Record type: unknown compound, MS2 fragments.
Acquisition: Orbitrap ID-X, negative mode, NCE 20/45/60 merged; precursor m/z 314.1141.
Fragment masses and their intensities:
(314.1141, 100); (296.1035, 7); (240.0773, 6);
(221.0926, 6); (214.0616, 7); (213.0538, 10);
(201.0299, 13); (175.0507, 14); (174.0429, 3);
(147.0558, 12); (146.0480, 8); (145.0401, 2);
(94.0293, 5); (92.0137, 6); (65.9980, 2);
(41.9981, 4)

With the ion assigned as [M-H]-, the free molecule has mass 314.1141 + 1.0073 = 315.1214.
21 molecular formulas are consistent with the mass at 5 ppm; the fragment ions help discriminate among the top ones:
C11H18ClN7O2 +1.0 ppm, 86%
C10H18N7O3P +1.6 ppm, 80%
C16H17N3O4 -1.7 ppm, 100%
C9H14FN9O3 +3.2 ppm, 93%
C9H17N9O2S -3.9 ppm, 88%
C16H17N3O4 is favoured by the fragmentation data (-1.7 ppm; RDBE 10).
Consistent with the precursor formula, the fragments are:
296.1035 C16H14N3O3-, loss of water (H2O)
240.0773 C13H10N3O2-, loss of C3H6O2 (methyl acetate or propionic acid)
214.0616 C11H8N3O2-, loss of C5H8O2
213.0538 C11H7N3O2-, loss of C5H9O2
201.0299 C10H5N2O3-, loss of C6H11NO
175.0507 C9H7N2O2-, loss of C7H9NO2
147.0558 C8H7N2O-, loss of C8H9NO3
146.0480 C8H6N2O-, loss of C8H10NO3
92.0137 C5H2NO-, loss of C11H14N2O3
Note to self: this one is Cc1nc(-c2ccco2)[nH]c(=O)c1C(=O)N1CCC2CC2(O)C1, C16H17N3O4.
Note: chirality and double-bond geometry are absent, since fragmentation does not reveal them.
